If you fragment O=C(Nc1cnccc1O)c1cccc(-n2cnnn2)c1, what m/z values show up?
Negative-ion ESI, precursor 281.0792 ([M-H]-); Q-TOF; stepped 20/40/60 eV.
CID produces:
{"msms": [
  {"peak_mz": 108.033, "i": 6},
  {"peak_mz": 109.041, "i": 30, "ann": "C5H5N2O-"},
  {"peak_mz": 115.030, "i": 12},
  {"peak_mz": 116.038, "i": 6},
  {"peak_mz": 117.046, "i": 12},
  {"peak_mz": 119.026, "i": 15, "ann": "C6H3N2O-"},
  {"peak_mz": 135.020, "i": 20, "ann": "C6H3N2O2-"},
  {"peak_mz": 142.041, "i": 84},
  {"peak_mz": 226.062, "i": 3},
  {"peak_mz": 235.063, "i": 100},
  {"peak_mz": 253.074, "i": 10},
  {"peak_mz": 281.080, "i": 12, "ann": "C13H9N6O2-"}
]}
